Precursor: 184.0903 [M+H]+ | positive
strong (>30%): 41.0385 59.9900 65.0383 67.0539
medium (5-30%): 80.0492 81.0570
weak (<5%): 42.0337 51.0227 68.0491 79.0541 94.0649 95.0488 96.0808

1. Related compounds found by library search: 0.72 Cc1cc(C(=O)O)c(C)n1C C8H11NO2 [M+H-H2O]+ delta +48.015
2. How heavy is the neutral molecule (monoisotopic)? 183.0830
3. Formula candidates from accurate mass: C8H13N3S (0.0 ppm), C7H15ClFNO (+2.2 ppm), C6H15FNO2P (+3.2 ppm)
4. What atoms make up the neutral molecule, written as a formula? C8H13N3S
5. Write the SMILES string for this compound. C#CC(C)(C)N1CNC(=S)NC1
6. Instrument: Orbitrap ID-X
7. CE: NCE 60
